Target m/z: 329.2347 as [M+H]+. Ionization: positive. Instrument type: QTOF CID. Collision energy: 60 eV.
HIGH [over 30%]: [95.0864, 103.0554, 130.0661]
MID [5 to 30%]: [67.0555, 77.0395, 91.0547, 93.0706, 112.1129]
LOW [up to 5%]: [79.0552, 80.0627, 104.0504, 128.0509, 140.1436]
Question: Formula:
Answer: C19H28N4O
Question: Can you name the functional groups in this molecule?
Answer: tertiary amine, nitrile, urea, benzene ring
Question: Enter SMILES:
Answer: C1(NC(=O)NCCc2cccc(C#N)c2)CCC(CN(C)C)CC1
